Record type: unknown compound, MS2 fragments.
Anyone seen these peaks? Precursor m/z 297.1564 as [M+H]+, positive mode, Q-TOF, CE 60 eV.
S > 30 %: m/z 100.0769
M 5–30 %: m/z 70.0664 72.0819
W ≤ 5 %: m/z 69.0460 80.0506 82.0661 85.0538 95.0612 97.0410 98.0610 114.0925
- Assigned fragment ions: 100.0769 C5H10NO+, 72.0819 C4H10N+, 70.0664 C4H8N+
- Give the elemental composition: C13H20N4O4
- What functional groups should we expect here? amide, tertiary amine, morpholine
- Enter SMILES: o1nc(C)nc1COC1CN(C(=O)C2CN(C)CCO2)C1
